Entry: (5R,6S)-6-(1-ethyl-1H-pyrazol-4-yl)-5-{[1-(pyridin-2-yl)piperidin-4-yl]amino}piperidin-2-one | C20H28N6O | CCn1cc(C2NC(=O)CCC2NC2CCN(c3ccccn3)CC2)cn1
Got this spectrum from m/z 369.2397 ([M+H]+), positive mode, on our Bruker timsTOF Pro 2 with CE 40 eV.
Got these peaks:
107.061 <999>;
159.092 <503>;
161.108 <402>;
133.077 <115>;
135.092 <70>;
192.114 <52>;
194.130 <49>;
78.034 <47>;
232.145 <44>;
121.077 <28>;
177.102 <25>;
249.173 <23>
Collision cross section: 187.7
